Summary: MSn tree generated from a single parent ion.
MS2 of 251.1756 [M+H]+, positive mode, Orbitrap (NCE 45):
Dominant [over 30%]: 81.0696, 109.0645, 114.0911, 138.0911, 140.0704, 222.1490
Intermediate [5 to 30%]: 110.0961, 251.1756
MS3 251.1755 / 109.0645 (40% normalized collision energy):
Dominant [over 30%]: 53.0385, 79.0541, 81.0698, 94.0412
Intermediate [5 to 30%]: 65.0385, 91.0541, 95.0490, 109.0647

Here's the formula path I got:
C14H23N2O2+, minus C7H14N2O gives C7H9O+
Q: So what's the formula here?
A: C14H22N2O2
Q: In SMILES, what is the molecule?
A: O=C(C1CC12CCNCC2)N1CC2CCC(C1)O2
